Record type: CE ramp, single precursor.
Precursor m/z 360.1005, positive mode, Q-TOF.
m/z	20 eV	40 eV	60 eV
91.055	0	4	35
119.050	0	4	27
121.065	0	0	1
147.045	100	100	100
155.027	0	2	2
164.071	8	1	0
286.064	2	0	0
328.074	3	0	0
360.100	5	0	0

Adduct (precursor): [M+H]+
Major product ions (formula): 147.045 C9H7O2+; 119.050 C8H7O+; 91.055 C7H7+
Determine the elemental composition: C19H18ClNO4
Putative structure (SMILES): COC(=O)CC(NC(=O)c1ccc2c(c1)CCO2)c1ccccc1Cl
